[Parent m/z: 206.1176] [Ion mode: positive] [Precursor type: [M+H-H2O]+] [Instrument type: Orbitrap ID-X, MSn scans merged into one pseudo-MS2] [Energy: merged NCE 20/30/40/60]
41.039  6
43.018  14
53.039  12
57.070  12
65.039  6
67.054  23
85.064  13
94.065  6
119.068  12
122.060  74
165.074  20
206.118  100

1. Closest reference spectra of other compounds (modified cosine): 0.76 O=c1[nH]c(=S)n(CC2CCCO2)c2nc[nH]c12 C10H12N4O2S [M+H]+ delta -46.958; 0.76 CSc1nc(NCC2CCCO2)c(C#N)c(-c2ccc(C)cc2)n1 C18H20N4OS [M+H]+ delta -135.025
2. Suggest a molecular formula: C12H17NO3
3. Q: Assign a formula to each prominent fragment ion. 122.060 C7H8NO+; 85.064 C5H9O+; 67.054 C5H7+; 57.070 C4H9+; 43.018 C2H3O+
4. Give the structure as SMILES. Cc1cc(C(=O)O)c(C)n1C1CCCOC1
5. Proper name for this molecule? 2,5-dimethyl-1-(oxan-3-yl)-1H-pyrrole-3-carboxylic acid
